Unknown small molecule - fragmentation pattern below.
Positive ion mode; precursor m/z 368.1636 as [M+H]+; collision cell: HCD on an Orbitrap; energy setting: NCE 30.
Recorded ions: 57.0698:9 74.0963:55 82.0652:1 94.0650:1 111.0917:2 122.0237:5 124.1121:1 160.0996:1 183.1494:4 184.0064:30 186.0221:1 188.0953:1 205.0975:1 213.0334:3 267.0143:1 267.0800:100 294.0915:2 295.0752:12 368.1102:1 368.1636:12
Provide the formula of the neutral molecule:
C17H25N3O4S
Give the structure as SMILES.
C1CC(C(=O)NCC(C)C)CCN1C(=O)c1ccc(S(C)(=O)=O)nc1
